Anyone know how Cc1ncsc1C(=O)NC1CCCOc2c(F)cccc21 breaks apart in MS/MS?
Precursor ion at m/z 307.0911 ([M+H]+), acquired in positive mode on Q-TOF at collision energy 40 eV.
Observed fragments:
peakList <- data.frame(mz = c(73.012, 98.007, 100.022, 109.045, 117.070, 125.040, 126.002, 143.028, 145.065, 165.072),
  intensity = c(8, 3, 90, 3, 4, 3, 24, 100, 4, 8),
  ion = c(NA, NA, "C4H6NS+", "C7H6F+", "C9H9+", "C7H6FO+", NA, NA, "C10H9O+", "C10H10FO+"))
